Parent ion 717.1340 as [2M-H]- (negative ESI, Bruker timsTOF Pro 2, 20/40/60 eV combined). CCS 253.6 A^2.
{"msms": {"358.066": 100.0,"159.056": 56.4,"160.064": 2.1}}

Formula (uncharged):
C17H11F2N3O4
Assigned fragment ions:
159.056 C9H7N2O-
Functional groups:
amide, benzene ring
Structure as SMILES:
O=C(Cc1n[nH]c(=O)c2ccccc12)Nc1ccc2c(c1)OC(F)(F)O2
